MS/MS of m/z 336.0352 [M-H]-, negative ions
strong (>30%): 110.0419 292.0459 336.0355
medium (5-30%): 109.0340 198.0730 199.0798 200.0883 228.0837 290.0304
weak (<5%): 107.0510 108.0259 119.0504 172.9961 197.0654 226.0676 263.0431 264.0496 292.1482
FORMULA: C15H12FNO5S
FRAGMENTS: 292.0459 C14H11FNO3S-, 290.0304 C14H9FNO3S-, 110.0419 C6H5FN-
NAME: 2-(1,3-dihydro-2-benzofuran-5-sulfonamido)-5-fluorobenzoic acid
SMILES: O=C(O)c1cc(F)ccc1NS(=O)(=O)c1ccc2c(c1)COC2
INSTRUMENT: Bruker timsTOF Pro 2
COLLISION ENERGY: 20/40/60 eV combined
CCS: 170.2
